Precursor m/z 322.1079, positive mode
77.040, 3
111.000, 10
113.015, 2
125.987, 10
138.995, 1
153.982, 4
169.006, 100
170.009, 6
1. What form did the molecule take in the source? [M+H]+
2. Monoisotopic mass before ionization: 321.0993
3. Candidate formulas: C12H15N7O2S (-0.5 ppm), C12H12F5N5 (-2.1 ppm), C14H16ClN5O2 (+4.3 ppm), C11H22ClF2NO3S (+9.1 ppm), C14H13F2N5O2 (-9.7 ppm); 61 CHNOPSFCl formulas within 10 ppm
4. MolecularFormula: C14H16ClN5O2
5. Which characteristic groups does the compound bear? amide; methoxy; benzene ring; piperidine; aryl chloride
6. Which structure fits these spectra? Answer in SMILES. COc1ccc(Cl)cc1C(=O)N1CCCC(c2nnn[nH]2)C1
7. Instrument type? Bruker timsTOF Pro 2
8. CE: 40 eV
